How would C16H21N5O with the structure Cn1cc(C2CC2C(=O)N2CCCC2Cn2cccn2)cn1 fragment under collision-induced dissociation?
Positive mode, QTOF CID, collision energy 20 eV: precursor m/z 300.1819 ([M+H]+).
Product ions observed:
peak|M/Z|I(rel)
1|84.0810|43
2|121.0765|29
3|149.0715|188
4|152.1187|173
5|232.1452|1000
6|300.1823|192
Collision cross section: 176.9
